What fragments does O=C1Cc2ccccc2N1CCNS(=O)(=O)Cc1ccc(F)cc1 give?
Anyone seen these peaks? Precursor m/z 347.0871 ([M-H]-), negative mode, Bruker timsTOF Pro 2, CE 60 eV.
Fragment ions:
175.0878 32 C10H11N2O-
158.0612 7 C10H8NO-
146.0610 2 C9H8NO-
144.0456 79 C9H6NO-
132.0456 100 C8H6NO-
131.0376 38 C8H5NO-
116.0504 25 C8H6N-
78.9736 26 HNO2S-
CCS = 169.7
